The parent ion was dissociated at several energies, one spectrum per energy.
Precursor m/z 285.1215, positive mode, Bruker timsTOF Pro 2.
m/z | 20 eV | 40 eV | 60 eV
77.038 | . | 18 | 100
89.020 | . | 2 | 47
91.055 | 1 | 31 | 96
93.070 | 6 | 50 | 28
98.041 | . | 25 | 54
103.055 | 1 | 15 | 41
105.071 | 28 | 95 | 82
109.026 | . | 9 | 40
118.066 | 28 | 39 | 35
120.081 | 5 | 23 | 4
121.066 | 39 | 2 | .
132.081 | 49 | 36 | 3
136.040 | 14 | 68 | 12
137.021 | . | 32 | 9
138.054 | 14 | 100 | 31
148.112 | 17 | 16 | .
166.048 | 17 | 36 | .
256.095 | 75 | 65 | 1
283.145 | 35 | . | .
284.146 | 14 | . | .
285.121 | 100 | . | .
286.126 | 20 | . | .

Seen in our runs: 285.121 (C14H16F3N2O+) tops the low-energy scan, 77.038 (C6H5+) tops the high-energy scan.
1. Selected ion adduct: [M+H-CH3OH]+
2. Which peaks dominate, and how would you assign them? 256.095 C13H13F3NO+; 166.048 C6H7F3NO+; 148.112 C10H14N+; 138.054 C5H7F3N+; 137.021 C5H4F3O+; 121.066 C8H9O+; 118.066 C8H8N+; 109.026 C4H4F3+
3. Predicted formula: C15H19F3N2O2
4. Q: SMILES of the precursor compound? COCc1ccccc1CNC(=O)C1CNCC1C(F)(F)F
